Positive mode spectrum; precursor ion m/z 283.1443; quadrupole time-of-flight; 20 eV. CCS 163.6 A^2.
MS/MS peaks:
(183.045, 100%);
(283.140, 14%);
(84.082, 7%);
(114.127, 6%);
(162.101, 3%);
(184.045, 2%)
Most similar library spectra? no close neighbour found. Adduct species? [M+H]+. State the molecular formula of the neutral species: C14H19FN2O3. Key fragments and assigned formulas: 183.045 C9H8FO3+; 84.082 C5H10N+. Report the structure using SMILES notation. COc1cc(F)c(C(=O)N2CCC(N)CC2)cc1OC.
